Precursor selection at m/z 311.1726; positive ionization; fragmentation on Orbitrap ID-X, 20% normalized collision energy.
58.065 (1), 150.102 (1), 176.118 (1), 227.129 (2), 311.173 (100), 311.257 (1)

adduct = [M+H]+
candidate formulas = C11H23FN4O5 (+0.2 ppm), C15H18N8 (-0.4 ppm), C17H21F3N2 (-1.2 ppm), C12H27N2O5P (-1.4 ppm), C14H28ClFN2S (+2.4 ppm); 12 CHNOPSFCl formulas within 5 ppm
formula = C15H18N8
smiles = Cc1cc(N2CCN(c3ccc4nncn4n3)CC2)nc(C)n1
